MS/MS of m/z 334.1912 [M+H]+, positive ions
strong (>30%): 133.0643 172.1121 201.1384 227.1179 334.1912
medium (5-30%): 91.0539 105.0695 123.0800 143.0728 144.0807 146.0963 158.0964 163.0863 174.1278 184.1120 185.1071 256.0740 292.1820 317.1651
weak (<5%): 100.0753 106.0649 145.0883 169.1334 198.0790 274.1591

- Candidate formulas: C21H23N3O (-0.6 ppm), C10H25F2N5O5 (+4.6 ppm), C10H26ClF2N7O (-4.9 ppm); 13 CHNOPSFCl formulas within 5 ppm
- State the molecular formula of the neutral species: C21H23N3O
- What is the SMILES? N(Cc1ccccc1)C(=O)N1CCc2cn(CC)c3cccc(c23)C1
- What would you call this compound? N-benzyl-1-ethyl-1,3,4,6-tetrahydro-5H-azepino[5,4,3-cd]indole-5-carboxamide
- Instrument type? Orbitrap ID-X
- Collision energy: NCE 20/30/45/60 merged
